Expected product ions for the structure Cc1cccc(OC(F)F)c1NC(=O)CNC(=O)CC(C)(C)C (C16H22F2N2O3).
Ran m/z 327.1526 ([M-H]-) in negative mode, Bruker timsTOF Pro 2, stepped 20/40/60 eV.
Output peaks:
Dominant, above 30% of base peak: 122.061 [C7H8NO-]; 132.045 [C8H6NO-]; 327.152 [C16H21F2N2O3-]
Intermediate, 5-30%: 154.087 [C8H12NO2-]; 179.082 [C9H11N2O2-]; 229.080 [C10H11F2N2O2-]; 277.155 [C15H21N2O3-]
Minor, below 5%: 259.145 [C15H19N2O2-]
CCS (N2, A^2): 183.7
